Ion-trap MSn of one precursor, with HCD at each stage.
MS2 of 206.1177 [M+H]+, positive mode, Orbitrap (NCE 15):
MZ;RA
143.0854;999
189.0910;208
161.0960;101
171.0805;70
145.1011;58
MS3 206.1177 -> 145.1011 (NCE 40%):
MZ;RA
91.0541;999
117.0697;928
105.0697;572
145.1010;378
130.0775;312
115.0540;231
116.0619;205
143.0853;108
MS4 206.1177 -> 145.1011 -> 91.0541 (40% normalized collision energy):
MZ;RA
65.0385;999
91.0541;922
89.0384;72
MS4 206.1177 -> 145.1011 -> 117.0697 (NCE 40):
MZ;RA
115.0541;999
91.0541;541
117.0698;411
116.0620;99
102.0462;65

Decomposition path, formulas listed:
C12H16NO2+ -(CH3NO2)-> C11H13+ -(C4H6)-> C7H7+
C12H16NO2+ -(CH3NO2)-> C11H13+ -(C2H4)-> C9H9+
Q: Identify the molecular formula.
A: C12H15NO2
Q: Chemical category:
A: Organic acids and derivatives / Carboxylic acids and derivatives
Q: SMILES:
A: NC1(C(=O)O)CCCCc2ccccc21
Q: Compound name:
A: 5-Amino-6,7,8,9-tetrahydro-5H-benzocycloheptene-5-carboxylic acid
